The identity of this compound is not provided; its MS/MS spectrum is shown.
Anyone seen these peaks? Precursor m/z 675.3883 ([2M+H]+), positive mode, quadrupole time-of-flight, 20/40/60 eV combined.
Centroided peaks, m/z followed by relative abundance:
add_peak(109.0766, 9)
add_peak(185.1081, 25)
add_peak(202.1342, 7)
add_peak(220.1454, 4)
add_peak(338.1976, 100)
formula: C19H23N5O
smiles: Cc1n[nH]c(C)c1CC(=O)NC1CCCN(c2ccccc2C#N)C1
name: N-[1-(2-cyanophenyl)piperidin-3-yl]-2-(3,5-dimethyl-1H-pyrazol-4-yl)acetamide
